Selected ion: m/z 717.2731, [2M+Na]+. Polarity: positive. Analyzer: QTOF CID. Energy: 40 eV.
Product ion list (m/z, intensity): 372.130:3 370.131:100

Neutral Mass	347.1416
Formula	C16H21N5O2S
